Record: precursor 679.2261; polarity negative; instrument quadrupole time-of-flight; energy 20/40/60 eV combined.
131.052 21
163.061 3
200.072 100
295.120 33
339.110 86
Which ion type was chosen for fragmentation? [2M-H]-. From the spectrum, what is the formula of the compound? C17H16N4O4. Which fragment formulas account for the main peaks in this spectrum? 339.110 C17H15N4O4-, 295.120 C16H15N4O2-, 200.072 C12H10NO2-, 131.052 C9H7O-. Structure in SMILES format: Cc1c(C(=O)N2Cc3nnc(C)n3CC2C(=O)O)oc2ccccc12.
